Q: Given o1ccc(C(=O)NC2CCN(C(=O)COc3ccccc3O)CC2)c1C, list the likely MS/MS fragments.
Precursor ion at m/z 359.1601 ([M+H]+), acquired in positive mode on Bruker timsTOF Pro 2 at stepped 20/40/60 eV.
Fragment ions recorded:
359.1610 14 C19H23N2O5+
341.1504 27 C19H21N2O4+
233.1294 5 C13H17N2O2+
209.1294 24 C11H17N2O2+
109.0289 100 C6H5O2+
95.0495 2 C6H7O+
84.0815 4 C5H10N+
83.0735 5 C5H9N+
82.0660 7 C5H8N+
